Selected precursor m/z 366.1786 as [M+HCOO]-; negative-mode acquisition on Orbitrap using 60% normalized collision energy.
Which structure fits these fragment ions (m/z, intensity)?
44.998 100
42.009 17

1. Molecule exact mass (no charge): 321.1801
2. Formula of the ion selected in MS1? C16H24N5O5-
3. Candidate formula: C15H23N5O3
4. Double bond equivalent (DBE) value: 7
5. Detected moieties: methoxy; benzene ring
6. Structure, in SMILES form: CCCCn1nnnc1NCc1ccc(OC)c(OC)c1OC
